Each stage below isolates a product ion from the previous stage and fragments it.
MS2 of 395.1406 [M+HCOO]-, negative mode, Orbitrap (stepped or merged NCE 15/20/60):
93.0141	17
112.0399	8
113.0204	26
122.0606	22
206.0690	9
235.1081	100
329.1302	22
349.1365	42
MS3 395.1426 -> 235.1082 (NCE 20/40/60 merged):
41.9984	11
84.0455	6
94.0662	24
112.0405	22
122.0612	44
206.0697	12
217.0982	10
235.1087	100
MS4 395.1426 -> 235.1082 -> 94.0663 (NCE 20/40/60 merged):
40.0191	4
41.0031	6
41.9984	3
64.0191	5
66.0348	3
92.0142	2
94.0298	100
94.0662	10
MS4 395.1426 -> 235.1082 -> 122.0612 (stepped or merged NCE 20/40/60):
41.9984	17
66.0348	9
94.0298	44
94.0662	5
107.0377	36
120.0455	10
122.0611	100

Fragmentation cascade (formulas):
C19H21F2N2O5- -(C7H6F2O2)-> C12H15N2O3- -(C6H7NO3)-> C6H8N-
C19H21F2N2O5- -(C7H6F2O2)-> C12H15N2O3- -(C5H7NO2)-> C7H8NO-
Formula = C18H20F2N2O3
Smiles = C(CC)(NC(=O)c1cc(CC)[nH]c(=O)c1)C(O)c1c(F)cccc1F
